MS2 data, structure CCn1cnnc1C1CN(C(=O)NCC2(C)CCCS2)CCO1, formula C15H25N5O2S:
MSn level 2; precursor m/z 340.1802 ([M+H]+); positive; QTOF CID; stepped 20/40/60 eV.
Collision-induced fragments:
intense: 115.058 [C6H11S+] 340.180 [C15H26N5O2S+]
moderate: 79.054 [C6H7+] 81.070 [C6H9+] 86.061 [C4H8NO+] 112.088 [C5H10N3+] 117.054 181.073 [C7H9N4O2+] 183.124 [C8H15N4O+] 209.104 [C9H13N4O2+] 226.130 [C9H16N5O2+]
faint: 84.056 [C3H6N3+]
